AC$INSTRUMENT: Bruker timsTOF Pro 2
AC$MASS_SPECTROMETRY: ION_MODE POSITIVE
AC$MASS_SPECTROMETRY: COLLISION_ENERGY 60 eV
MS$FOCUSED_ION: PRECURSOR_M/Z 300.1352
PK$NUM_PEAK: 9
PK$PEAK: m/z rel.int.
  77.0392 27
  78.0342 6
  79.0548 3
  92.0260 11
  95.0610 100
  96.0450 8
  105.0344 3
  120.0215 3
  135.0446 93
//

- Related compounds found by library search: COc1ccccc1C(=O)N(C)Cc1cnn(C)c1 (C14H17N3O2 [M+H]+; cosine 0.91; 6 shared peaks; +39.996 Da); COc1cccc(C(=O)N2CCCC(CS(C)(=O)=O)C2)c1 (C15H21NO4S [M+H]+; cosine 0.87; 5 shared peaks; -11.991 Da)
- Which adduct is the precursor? [M+H]+
- Anyone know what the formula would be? C16H17N3O3
- State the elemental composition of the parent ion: C16H18N3O3+
- Annotate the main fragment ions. 135.0446 C8H7O2+, 95.0610 C5H7N2+, 79.0548 C6H7+, 78.0342 C5H4N+, 77.0392 C6H5+
- SMILES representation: COc1ccccc1C(=O)NCCC(=O)Nc1ccncc1
